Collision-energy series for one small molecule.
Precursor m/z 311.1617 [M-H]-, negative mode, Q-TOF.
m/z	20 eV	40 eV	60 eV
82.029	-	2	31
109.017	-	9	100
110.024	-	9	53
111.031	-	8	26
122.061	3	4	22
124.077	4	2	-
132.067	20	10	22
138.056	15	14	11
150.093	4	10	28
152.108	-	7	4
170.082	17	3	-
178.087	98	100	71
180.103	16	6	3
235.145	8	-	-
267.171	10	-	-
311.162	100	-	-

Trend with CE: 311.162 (C15H23N2O5-) dominant early, 109.017 (C5H3NO2-) dominant late.
- Deduce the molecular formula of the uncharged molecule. C15H24N2O5
- Deduced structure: COCCN(CC(=O)O)C(=O)C1CC(=O)N(C2CCCC2)C1
